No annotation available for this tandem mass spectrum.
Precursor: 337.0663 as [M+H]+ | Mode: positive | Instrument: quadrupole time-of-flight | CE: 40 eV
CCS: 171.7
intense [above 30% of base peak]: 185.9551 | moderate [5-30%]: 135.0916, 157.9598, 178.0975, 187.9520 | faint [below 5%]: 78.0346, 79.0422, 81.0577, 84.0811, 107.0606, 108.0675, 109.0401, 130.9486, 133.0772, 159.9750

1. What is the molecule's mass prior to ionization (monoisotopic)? 336.0586
2. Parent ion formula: C14H18BrN4O+
3. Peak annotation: 185.9551 C6H5BrNO+, 178.0975 C9H12N3O+, 157.9598 C5H5BrN+, 135.0916 C8H11N2+, 84.0811 C5H10N+
4. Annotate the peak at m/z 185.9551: C6H5BrNO+
5. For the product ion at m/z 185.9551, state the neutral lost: C8H13N3
6. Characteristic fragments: 84.0811 = tetrahydropyridinium (piperidine type)
7. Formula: C14H17BrN4O
8. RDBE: 8
9. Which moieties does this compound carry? amide; piperidine; imidazole; aryl bromide
10. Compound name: 1-(4-bromo-1-methyl-1H-pyrrole-2-carbonyl)-2-(1H-imidazol-2-yl)piperidine
11. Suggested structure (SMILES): Cn1cc(Br)cc1C(=O)N1CCCCC1c1ncc[nH]1
